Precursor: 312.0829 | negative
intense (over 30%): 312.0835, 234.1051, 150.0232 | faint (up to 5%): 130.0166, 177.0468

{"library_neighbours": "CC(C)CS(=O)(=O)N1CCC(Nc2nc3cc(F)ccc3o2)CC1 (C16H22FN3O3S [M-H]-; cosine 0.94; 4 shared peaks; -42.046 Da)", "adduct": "[M-H]-", "neutral_mass": "313.0896", "formula": "C13H16FN3O3S", "fragments": "234.1051 C12H13FN3O-", "groups": "sulfonamide; benzene ring; piperidine; aryl fluoride", "smiles": "CS(=O)(=O)N1CCC(Nc2nc3cc(F)ccc3o2)CC1", "instrument": "Bruker timsTOF Pro 2", "collision_energy": "stepped 20/40/60 eV", "ccs": "172.3"}
